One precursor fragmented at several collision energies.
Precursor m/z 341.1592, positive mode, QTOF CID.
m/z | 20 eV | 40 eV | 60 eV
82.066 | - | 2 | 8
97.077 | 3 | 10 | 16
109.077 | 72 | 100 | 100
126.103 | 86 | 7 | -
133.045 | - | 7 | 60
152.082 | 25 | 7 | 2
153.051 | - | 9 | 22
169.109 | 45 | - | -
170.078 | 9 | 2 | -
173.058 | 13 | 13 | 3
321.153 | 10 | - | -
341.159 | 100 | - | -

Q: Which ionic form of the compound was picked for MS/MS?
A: [M+H]+
Q: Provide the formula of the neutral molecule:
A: C16H19F3N4O
Q: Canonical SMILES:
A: CC(NC(=O)NCCc1ccnn1C)c1ccc(C(F)(F)F)cc1
